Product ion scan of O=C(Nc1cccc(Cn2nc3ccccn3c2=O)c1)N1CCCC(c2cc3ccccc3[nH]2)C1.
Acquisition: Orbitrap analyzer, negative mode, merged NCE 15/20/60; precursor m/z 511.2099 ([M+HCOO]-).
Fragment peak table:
tall [30-100%]	199.124
medium [5-30%]	130.066 465.205
